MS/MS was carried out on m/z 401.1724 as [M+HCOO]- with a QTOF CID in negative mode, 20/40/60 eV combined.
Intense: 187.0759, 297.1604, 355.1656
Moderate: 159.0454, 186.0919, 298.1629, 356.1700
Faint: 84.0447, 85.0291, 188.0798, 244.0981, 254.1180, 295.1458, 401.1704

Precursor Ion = C21H25N2O6-
Fragments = 355.1656 C20H23N2O4-, 297.1604 C18H21N2O2-, 187.0759 C12H11O2-
Formula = C20H24N2O4
Smiles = O=C(COc1ccc2oc3c(c2c1)CCCC3)NCCNC(=O)C1CC1
Name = N-[2-(cyclopropylformamido)ethyl]-2-{8-oxatricyclo[7.4.0.0,2,7]trideca-1(9),2,4,6-tetraen-4-yloxy}acetamide
